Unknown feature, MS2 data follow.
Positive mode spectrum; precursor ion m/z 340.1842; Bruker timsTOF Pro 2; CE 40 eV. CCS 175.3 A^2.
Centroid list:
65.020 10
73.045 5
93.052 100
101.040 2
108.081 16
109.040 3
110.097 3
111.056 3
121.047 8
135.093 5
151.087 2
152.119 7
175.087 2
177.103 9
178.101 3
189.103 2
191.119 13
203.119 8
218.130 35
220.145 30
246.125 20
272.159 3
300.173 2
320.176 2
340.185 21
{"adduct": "[M+H]+", "formula": "C17H23F2N3O2", "smiles": "CC(C)(C(=O)N1CC2CCCC2(c2nnc(C3CC3)o2)C1)C(F)F"}
